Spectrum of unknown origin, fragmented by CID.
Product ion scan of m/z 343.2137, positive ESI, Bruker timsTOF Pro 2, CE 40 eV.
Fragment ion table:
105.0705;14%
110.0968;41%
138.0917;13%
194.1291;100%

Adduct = [M+H]+
Precursor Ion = C19H27N4O2+
Fragments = 194.1291 C10H16N3O+; 138.0917 C8H12NO+; 110.0968 C7H12N+; 105.0705 C8H9+
Formula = C19H26N4O2
Groups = amide; tertiary amine; benzene ring; piperidine
Smiles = Cc1noc(C2CCCN(C(C)C(=O)NC(C)c3ccccc3)C2)n1
Name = 2-[3-(3-methyl-1,2,4-oxadiazol-5-yl)piperidin-1-yl]-N-(1-phenylethyl)propanamide
